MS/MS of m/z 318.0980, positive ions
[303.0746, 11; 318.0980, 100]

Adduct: [M+H]+
Candidate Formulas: C9H21ClN3O5P (0.0 ppm), C7H17F2N7OS2 (+1.0 ppm), C16H15NO6 (+2.5 ppm), C12H19F4NS2 (+3.8 ppm); 26 CHNOPSFCl formulas within 5 ppm
Formula: C16H15NO6
Fragments: 303.0746 C15H13NO6+
Np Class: Alkaloids > Anthranilic acid alkaloids
Name: buxifoliadine-H
Smiles: COc1c(O)ccc2c(=O)c3c(O)cc(O)c(OC)c3n(C)c12
Reported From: Atalantia buxifolia
Instrument: Orbitrap ID-X
Collision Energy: NCE 20
